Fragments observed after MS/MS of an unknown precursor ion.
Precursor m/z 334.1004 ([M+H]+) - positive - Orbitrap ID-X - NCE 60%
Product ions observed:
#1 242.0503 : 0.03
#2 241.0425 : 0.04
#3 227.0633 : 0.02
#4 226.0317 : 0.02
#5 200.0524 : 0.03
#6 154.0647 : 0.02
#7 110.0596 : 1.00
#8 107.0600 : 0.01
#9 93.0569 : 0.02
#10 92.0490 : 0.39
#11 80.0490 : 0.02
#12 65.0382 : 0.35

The [M+H]+ assignment implies a neutral mass of 334.1004 - 1.0073 = 333.0931 Da.
Accurate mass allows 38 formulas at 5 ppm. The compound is C19H15N3OS (-1.4 ppm, 14 rings plus double bonds).
Breaking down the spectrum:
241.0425 C13H9N2OS+, loss of C6H7N
92.0490 C6H6N+, loss of C13H10N2OS
The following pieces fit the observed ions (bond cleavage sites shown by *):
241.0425 *n1cnc2c(-c3ccc(C)cc3)csc2c1=O
92.0490 *Cc1ccccn1
Is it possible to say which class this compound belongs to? Thienopyrimidines
The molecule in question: 7-(4-METHYLPHENYL)-3-[(PYRIDIN-2-YL)METHYL]-3H,4H-THIENO[3,2-D]PYRIMIDIN-4-ONE (C19H15N3OS), SMILES Cc1ccc(-c2csc3c(=O)n(Cc4ccccn4)cnc23)cc1.
